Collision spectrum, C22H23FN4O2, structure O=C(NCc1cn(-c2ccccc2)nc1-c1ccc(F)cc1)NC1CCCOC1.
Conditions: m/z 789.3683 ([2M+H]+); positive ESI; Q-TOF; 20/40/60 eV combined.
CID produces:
239.0984 999 C15H12FN2+
395.1881 924 C22H24FN4O2+
294.1040 171 C17H13FN3O+
251.0982 157 C16H12FN2+
102.0923 22 C5H12NO+
Ion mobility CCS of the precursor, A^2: 276.0
